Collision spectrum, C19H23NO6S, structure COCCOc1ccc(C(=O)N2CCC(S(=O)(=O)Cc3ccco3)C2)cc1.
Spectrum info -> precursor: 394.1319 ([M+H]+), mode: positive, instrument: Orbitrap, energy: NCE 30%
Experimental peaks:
MZ | 179.0703 | 81.0332 | 121.0282 | 59.0489
relative abundance | 100 | 23 | 22 | 4
assignment | C10H11O3+ | C5H5O+ | C7H5O2+ | C3H7O+
